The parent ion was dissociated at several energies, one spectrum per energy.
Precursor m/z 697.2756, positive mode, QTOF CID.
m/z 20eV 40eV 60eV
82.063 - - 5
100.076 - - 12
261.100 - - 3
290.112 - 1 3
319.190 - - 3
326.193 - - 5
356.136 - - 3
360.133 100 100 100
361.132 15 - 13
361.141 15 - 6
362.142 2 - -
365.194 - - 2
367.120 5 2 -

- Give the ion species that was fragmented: [2M+Na]+
- Fragment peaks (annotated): 360.133 C19H19N3NaO3+; 100.076 C5H10NO+
- What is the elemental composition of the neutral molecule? C19H19N3O3
- Deduced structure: O=C(Cc1cccc2ccccc12)NC1(c2ncon2)CCOCC1
- Library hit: 2-(naphthalen-1-yl)-N-[4-(1,2,4-oxadiazol-3-yl)oxan-4-yl]acetamide
